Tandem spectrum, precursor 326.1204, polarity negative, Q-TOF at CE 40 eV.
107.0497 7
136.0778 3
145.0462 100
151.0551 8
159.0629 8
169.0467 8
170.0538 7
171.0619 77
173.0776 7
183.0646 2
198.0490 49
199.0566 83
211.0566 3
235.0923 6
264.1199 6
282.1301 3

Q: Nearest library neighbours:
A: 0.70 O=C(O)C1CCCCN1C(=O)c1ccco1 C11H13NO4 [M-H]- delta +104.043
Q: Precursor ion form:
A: [M-H]-
Q: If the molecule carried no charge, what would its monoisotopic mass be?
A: 327.1271
Q: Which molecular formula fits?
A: C19H18FNO3
Q: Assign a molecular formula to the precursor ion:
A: C19H17FNO3-
Q: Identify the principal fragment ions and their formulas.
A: 199.0566 C13H8FO-; 198.0490 C13H7FO-; 171.0619 C12H8F-; 159.0629 C11H8F-; 145.0462 C10H6F-
Q: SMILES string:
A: c1(CCC(=O)N2CC3C(C2)C3C(=O)O)ccc(F)c2ccccc12
